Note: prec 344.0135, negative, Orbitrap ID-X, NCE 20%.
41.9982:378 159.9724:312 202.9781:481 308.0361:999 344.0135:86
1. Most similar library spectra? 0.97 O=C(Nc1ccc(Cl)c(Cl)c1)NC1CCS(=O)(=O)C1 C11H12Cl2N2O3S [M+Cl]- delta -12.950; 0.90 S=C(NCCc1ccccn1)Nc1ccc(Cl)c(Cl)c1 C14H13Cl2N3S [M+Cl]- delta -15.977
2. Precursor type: [M+Cl]-
3. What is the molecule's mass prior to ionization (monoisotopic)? 309.0436
4. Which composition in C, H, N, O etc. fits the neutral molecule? C14H13Cl2N3O
5. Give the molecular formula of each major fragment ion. 308.0361 C14H12Cl2N3O-, 202.9781 C7H5Cl2N2O-, 159.9724 C6H4Cl2N-, 41.9982 CNO-
6. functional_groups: urea, benzene ring, pyridine, aryl chloride
7. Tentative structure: O=C(NCCc1ccncc1)Nc1ccc(Cl)c(Cl)c1
